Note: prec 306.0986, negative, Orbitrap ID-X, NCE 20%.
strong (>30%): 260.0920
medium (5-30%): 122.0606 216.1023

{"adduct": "[M+HCOO]-", "formula": "C14H15NO4", "name": "4-(cyclopent-3-ene-1-amido)-2-methoxybenzoic acid", "smiles": "O=C(Nc1ccc(C(=O)O)c(OC)c1)C1CC=CC1"}
